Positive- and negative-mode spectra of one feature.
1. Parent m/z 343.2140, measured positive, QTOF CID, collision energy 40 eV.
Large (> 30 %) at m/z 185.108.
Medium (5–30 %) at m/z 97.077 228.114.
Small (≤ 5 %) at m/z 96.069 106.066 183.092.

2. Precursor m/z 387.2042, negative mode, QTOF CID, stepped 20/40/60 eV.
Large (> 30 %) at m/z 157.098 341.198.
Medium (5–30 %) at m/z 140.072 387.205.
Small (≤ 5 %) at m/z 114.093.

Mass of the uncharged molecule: 342.2067 from 343.2140 as [M+H]+, 342.2060 from 387.2042 as [M+HCOO]-.
Molecular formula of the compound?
C19H26N4O2
What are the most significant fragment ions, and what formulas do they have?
from the [M+HCOO]- precursor, 341.198 C19H25N4O2-, 157.098 C7H13N2O2-, 140.072 C7H10NO2-, 114.093 C6H12NO-
Report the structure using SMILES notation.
c1(CC(NC(=O)NC2(CO)CCCC2)c2ccccc2)nccn1C
